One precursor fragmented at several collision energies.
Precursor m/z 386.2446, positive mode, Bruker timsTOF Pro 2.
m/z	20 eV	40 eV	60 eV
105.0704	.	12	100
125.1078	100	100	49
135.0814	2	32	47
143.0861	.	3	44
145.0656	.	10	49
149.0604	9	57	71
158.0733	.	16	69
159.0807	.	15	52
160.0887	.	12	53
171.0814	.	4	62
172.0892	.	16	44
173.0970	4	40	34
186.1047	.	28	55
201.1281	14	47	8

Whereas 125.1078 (C7H13N2+) is the most intense fragment under gentle conditions, 105.0704 (C8H9+) prevails under harsh ones.
Which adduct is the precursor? [M+H]+. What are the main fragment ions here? 201.1281 C14H17O+, 186.1047 C11H12N3+, 173.0970 C12H13O+, 172.0892 C10H10N3+, 171.0814 C12H11O+, 160.0887 C9H10N3+, 159.0807 C11H11O+, 145.0656 C10H9O+. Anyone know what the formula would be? C22H31N3O3. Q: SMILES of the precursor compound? COc1ccc(C)cc1C1(CNC(=O)NC2CCCCC2C#N)CCOCC1.
